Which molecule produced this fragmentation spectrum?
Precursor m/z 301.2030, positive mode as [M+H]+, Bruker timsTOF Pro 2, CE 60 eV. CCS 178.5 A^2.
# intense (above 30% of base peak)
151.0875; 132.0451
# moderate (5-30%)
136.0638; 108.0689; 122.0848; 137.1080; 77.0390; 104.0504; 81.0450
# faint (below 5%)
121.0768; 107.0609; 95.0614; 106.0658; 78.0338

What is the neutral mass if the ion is [M+H]+? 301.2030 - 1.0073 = 300.1957 Da.
Entry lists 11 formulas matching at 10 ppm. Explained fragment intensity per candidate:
C14H25FN4O2 -1.4 ppm, 83%
C17H24N4O +2.4 ppm, 100%
C15H29N2O2P -3.1 ppm, 83%
best_formula=C17H24N4O ppm_error=+2.4 rdbe=8
Observed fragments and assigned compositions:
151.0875 C8H11N2O+, loss of C9H14N2
137.1080 C8H13N2+, loss of C9H12N2O
136.0638 C7H8N2O+, loss of C10H17N2
132.0451 C8H6NO+, loss of C9H19N3
122.0848 C7H10N2+, loss of C10H15N2O
108.0689 C6H8N2+, loss of C11H17N2O
104.0504 C7H6N+, loss of C10H19N3O
81.0450 C4H5N2+, loss of C13H20N2O
77.0390 C6H5+, loss of C11H20N4O; phenyl
Substructure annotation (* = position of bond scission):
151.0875 *C(=O)c1cc(C(C)C)n(C)n1
137.1080 *CNCc1ccccc1N*
132.0451 *Cc1ccccc1NC(*)=O
122.0848 *c1cc(C(C)C)n(C)n1
Final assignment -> N-{2-[(ethylamino)methyl]phenyl}-1-methyl-5-(propan-2-yl)-1H-pyrazole-3-carboxamide, C17H24N4O, CCNCc1ccccc1NC(=O)c1cc(C(C)C)n(C)n1
